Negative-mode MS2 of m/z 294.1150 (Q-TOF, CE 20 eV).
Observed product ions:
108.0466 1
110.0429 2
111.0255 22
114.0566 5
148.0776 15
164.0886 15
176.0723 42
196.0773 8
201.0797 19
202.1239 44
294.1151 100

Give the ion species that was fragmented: [M-H]-. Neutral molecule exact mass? 295.1220. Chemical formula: C15H18FNO4. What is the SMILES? CCC(Oc1ccccc1F)C(=O)N1CCC(C(=O)O)C1.
